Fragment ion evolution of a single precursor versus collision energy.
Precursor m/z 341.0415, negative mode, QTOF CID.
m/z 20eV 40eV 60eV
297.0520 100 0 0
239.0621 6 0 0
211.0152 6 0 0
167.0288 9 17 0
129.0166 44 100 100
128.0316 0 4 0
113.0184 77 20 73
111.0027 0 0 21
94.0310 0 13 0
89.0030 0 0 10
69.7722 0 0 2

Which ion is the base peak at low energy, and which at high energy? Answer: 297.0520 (C13H11F2N2O2S-) and 129.0166 (C6H3F2O-), respectively.
- Precursor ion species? [M-H]-
- Which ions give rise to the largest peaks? 297.0520 C13H11F2N2O2S-; 167.0288 C7H7N2OS-; 129.0166 C6H3F2O-; 113.0184 C4H5N2S-; 111.0027 C4H3N2S-; 89.0030 C6HO-
- Neutral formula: C14H12F2N2O4S
- Structure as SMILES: CC(Oc1ccc(F)c(F)c1)C(=O)NCc1nc(C(=O)O)cs1
